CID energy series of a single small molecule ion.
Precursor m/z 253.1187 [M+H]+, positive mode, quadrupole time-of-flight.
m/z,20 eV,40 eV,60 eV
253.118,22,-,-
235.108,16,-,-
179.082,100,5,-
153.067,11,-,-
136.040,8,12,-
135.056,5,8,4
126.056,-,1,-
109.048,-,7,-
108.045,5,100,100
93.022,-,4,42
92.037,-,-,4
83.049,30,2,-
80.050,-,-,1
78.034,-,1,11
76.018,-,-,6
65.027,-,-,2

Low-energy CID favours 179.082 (C9H11N2O2+), whereas high-energy CID favours 108.045 (C6H6NO+).
Formula	C12H16N2O4
Smiles	COc1ccnc(C(=O)NC(C)C(C)C(=O)O)c1
Name	3-[(4-methoxypyridin-2-yl)formamido]-2-methylbutanoic acid
